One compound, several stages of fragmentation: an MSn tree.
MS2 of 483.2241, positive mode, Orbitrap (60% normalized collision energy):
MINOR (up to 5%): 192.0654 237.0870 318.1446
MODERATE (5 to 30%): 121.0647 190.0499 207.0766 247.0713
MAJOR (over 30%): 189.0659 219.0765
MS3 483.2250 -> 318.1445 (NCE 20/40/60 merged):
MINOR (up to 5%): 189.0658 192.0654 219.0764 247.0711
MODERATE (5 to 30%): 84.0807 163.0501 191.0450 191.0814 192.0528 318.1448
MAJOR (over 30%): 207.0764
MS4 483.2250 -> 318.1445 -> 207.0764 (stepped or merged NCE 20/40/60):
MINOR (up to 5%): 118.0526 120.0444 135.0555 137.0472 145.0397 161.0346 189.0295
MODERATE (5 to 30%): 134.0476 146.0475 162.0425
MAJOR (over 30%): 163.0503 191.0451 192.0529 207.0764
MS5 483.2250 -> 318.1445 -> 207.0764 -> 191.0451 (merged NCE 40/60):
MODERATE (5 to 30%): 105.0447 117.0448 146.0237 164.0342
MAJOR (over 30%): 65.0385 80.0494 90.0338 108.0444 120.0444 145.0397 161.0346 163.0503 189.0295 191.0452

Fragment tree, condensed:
C25H31N4O6+ -(C9H11NO2)-> C16H20N3O4+ -(C6H9NO)-> C10H11N2O3+ -(CH4)-> C9H7N2O3+
ADDUCT	[M+H]+
FORMULA	C25H30N4O6
CLASS	Amino acids, peptides, and analogues
SMILES	COc1cc2ncn(CC(=O)NC(C(=O)NCCc3ccc(O)cc3)C(C)C)c(=O)c2cc1OC
